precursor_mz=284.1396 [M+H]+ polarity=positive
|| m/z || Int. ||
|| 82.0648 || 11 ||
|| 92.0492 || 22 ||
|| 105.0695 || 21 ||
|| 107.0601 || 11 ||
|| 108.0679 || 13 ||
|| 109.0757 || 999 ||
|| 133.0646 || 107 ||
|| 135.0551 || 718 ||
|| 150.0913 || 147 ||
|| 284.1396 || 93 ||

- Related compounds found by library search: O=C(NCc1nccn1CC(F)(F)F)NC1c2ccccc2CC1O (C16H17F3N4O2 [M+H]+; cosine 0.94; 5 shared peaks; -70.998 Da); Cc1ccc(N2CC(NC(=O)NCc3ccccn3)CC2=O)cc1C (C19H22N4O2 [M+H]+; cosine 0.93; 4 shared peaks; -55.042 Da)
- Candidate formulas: C16H17N3O2 (+0.9 ppm), C11H20F3N3S (-2.4 ppm), C13H21ClF3N (+3.0 ppm); 11 CHNOPSFCl formulas within 5 ppm
- What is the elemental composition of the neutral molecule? C16H17N3O2
- Determine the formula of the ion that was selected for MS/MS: C16H18N3O2+
- Any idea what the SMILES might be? C(=O)(Nc1ccncc1C)NC1c2ccccc2CC1O
- Which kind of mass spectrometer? Orbitrap ID-X
- CE: stepped or merged NCE 20/30/60
